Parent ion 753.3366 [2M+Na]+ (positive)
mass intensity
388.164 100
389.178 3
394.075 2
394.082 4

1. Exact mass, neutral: 365.1739
2. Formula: C21H23N3O3
3. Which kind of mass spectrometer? Bruker timsTOF Pro 2
4. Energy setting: 40 eV
5. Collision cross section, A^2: 288.2
